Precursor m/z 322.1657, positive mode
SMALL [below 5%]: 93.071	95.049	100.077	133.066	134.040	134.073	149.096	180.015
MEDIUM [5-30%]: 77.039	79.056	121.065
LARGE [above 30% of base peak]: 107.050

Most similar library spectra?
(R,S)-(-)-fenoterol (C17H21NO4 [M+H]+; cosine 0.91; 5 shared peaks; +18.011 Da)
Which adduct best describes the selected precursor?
[M+H]+
What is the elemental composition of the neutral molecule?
C17H23NO5
Can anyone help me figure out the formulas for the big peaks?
121.065 C8H9O+; 107.050 C7H7O+; 77.039 C6H5+
Give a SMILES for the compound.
CC(C)(Cc1ccc(O)cc1)C(=O)N1CCOC(C)(C(=O)O)C1
Putative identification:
4-[3-(4-hydroxyphenyl)-2,2-dimethylpropanoyl]-2-methylmorpholine-2-carboxylic acid
Instrument:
Bruker timsTOF Pro 2
Collision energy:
60 eV
CCS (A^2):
230.0
